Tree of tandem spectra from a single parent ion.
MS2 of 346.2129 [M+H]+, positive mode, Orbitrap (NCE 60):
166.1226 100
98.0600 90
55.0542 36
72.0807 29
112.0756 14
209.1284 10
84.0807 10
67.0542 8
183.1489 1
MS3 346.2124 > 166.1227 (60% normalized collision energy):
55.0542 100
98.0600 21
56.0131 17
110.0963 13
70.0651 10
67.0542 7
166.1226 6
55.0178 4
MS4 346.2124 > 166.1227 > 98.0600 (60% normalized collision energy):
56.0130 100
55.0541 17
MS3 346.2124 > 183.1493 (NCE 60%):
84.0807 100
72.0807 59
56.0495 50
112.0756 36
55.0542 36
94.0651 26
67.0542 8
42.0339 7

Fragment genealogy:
C19H28N3O3+ -(C9H12N2O2)-> C10H16NO+ -(C5H8)-> C5H8NO+
C19H28N3O3+ -(C9H9NO2)-> C10H19N2O+
formula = C19H27N3O3
smiles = O=C(NCCc1cccc(O)c1)N1CCC(C(=O)N2CCCC2)CC1
